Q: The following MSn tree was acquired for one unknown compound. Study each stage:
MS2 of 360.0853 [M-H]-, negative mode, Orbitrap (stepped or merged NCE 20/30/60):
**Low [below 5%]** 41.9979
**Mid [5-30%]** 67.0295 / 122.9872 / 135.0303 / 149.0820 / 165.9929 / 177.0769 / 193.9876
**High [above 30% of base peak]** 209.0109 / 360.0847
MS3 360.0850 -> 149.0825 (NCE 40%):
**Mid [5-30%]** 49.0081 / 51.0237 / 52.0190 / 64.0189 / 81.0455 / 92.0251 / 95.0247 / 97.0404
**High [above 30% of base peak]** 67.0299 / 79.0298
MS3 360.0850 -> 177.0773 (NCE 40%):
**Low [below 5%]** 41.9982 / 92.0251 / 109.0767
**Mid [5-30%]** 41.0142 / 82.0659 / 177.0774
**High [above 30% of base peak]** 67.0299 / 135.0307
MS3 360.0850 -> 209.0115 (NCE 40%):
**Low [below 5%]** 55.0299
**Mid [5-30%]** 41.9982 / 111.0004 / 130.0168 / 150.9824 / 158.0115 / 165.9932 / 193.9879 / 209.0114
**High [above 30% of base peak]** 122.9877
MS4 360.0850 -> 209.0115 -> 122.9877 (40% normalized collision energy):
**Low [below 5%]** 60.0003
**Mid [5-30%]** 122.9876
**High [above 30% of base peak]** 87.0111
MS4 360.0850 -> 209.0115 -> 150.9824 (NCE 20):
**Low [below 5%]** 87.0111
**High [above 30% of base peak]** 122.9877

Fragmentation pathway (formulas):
C16H15ClN5O3- -(C9H6ClNO3)-> C7H9N4-
C16H15ClN5O3- -(C8H6ClNO2)-> C8H9N4O-
- What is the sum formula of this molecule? C16H16ClN5O3
- Please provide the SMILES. COc1ccc(Cl)cc1C(=O)Nc1nnc(-c2ccnn2C(C)C)o1
